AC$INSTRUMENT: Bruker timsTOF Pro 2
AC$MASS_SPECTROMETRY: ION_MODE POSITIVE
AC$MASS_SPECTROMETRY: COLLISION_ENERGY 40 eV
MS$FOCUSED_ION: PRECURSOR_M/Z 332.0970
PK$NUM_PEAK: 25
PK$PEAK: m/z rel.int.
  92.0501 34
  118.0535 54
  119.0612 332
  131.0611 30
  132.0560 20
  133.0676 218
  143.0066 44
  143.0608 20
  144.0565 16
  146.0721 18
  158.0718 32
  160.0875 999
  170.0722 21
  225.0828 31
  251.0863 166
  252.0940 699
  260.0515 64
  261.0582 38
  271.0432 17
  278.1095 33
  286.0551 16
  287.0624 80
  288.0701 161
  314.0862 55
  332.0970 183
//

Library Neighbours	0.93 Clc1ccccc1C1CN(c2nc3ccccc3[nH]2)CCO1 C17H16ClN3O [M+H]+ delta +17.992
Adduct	[M+H]+
Formula	C17H15ClFN3O
Fragments	288.0701 C15H12ClFN3+; 252.0940 C15H11FN3+; 160.0875 C9H10N3+
Smiles	Fc1ccc(C2CN(c3nc4ccccc4[nH]3)CCO2)c(Cl)c1
Name	2-[2-(2-chloro-4-fluorophenyl)morpholin-4-yl]-1H-1,3-benzodiazole
